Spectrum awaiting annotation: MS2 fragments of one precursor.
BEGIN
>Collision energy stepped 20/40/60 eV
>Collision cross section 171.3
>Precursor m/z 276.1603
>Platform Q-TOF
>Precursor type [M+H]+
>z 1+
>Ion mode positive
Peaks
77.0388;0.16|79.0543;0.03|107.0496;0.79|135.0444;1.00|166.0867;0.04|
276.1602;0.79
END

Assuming [M+H]+, subtracting the adduct gives 276.1603 - 1.0073 = 275.1530 Da for the neutral.
With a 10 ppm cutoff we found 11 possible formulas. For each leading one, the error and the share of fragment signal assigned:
C9H21N7OS +0.7 ppm, 49%
C16H21NO3 +3.2 ppm, 100%
C10H22N5O2P +6.9 ppm, 51%
C9H18FN7O2 +8.8 ppm, 51%
Given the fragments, C16H21NO3 is the most plausible formula (+3.2 ppm; RDBE 7).
What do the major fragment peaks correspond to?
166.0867 C9H12NO2+, loss of C7H10O
135.0444 C8H7O2+, loss of C8H15NO
107.0496 C7H7O+, loss of C9H15NO2
79.0543 C6H7+, loss of C10H15NO3
77.0388 C6H5+, loss of C10H17NO3; phenyl
Here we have 4-[(3-cyclobutyl-N-methylpropanamido)methyl]benzoic acid, C16H21NO3, whose SMILES is CN(Cc1ccc(C(=O)O)cc1)C(=O)CCC1CCC1.
